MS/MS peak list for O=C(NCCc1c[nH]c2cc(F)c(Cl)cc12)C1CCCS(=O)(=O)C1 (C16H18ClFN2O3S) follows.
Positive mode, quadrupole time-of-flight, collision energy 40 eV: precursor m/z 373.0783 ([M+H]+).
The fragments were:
93.034:3 94.042:3 133.032:7[C5H9O2S+] 143.017:13 161.027:6 161.064:62 196.033:100[C10H8ClFN+]
